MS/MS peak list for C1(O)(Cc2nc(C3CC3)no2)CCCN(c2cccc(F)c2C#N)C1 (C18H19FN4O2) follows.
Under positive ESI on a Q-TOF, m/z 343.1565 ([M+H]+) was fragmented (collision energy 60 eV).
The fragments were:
mz	Intensity	label
200.0750	1.000	C12H9FN2+
199.0672	0.531	C12H8FN2+
215.0985	0.341	C13H12FN2+
147.0363	0.317	C8H4FN2+
173.0515	0.217	C10H6FN2+
186.0596	0.132	C11H7FN2+
149.0513	0.117	C8H6FN2+
213.0833	0.085	C13H10FN2+
198.0719	0.072	C13H9FN+
174.0720	0.072	C11H9FN+
187.0669	0.068	C11H8FN2+
185.0647	0.053	C12H8FN+
188.0883	0.052	C12H11FN+
179.0608	0.049	C12H7N2+
175.0680	0.048	C10H8FN2+
134.0402	0.044	C8H5FN+
Ion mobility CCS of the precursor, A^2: 173.9
